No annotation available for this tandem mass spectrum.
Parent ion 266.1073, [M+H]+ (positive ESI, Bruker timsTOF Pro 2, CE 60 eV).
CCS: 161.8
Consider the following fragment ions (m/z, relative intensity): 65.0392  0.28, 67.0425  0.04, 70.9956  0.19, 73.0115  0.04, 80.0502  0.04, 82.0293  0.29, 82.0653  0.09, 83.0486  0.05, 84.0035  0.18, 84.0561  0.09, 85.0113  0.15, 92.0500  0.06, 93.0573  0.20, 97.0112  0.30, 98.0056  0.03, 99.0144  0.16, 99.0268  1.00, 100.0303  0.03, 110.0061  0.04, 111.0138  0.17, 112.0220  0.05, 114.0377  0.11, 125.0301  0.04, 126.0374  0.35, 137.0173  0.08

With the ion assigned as [M+H]+, the free molecule has mass 266.1073 - 1.0073 = 265.1000.
Entry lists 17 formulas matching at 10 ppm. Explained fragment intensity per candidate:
C11H15N5OS +1.1 ppm, 100%
C8H16FN5O2S -3.2 ppm, 98%
C9H20N3O2PS -5.1 ppm, 97%
Preferred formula C11H15N5OS -- +1.1 ppm, RDBE 7, strongest fragment support.
Top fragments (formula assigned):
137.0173 C6H5N2S+, loss of C5H11N3O
126.0374 C6H8NS+, loss of C5H8N4O
114.0377 C5H8NS+, loss of C6H8N4O
111.0138 C5H5NS+, loss of C6H11N4O
99.0144 C4H5NS+, loss of C7H11N4O
97.0112 C5H5S+, loss of C6H11N5O
84.0561 C3H6N3+, loss of C8H10N2OS
Verdict: CCc1cnc(CN(C)C(=O)c2cnnn2C)s1 (formula C11H15N5OS).
